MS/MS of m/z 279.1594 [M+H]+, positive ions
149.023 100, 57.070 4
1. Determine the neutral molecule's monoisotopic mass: 278.1518
2. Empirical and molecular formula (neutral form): C16H22O4
3. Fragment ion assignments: 149.023 C8H5O3+, 57.070 C4H9+
4. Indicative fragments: 57.070 = butyl cation
5. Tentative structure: CCCCOC(=O)c1ccccc1C(=O)OCCCC
6. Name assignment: dibutyl phthalate
7. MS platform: Orbitrap ID-X
8. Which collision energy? NCE 20%
